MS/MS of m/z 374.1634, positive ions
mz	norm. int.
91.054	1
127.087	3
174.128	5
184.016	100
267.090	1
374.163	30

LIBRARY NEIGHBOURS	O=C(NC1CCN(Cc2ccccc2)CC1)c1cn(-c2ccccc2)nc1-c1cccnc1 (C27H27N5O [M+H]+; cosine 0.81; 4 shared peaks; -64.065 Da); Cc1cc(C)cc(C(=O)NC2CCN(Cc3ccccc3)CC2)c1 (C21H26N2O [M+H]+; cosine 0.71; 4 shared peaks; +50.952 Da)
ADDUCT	[M+H]+
CANDIDATE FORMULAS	C15H21F2N5O4 (-0.1 ppm), C20H24ClN3O2 (+1.1 ppm), C14H28FNO7S (-2.5 ppm), C18H29ClNO3P (-3.3 ppm), C15H25Cl2N7 (+3.4 ppm); 35 CHNOPSFCl formulas within 5 ppm
FORMULA	C20H24ClN3O2
FRAGMENTS	184.016 C8H7ClNO2+; 174.128 C12H16N+
CLASS	Piperidines / Benzylpiperidines
SMILES	COc1cc(N)c(Cl)cc1C(=O)NC1CCN(Cc2ccccc2)CC1
NAME	Clebopride
INSTRUMENT	Orbitrap ID-X
COLLISION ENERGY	20% (normalized)
